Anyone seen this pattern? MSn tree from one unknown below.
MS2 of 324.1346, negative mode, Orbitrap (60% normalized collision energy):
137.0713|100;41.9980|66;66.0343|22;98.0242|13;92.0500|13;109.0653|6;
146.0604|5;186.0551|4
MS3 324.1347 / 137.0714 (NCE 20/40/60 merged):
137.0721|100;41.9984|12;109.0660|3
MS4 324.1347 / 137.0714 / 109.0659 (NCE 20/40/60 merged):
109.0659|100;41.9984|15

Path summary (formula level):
C18H18N3O3-, minus C11H9NO2 gives C7H9N2O-, minus N2 gives C7H9O-
1. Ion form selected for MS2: [M-H]-
2. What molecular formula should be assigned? C18H19N3O3
3. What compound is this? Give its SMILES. O=C(Nc1onc2c1CCCC2)C1CC(=O)N(c2ccccc2)C1
4. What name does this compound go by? 5-oxo-1-phenyl-N-(4,5,6,7-tetrahydro-2,1-benzoxazol-3-yl)pyrrolidine-3-carboxamide
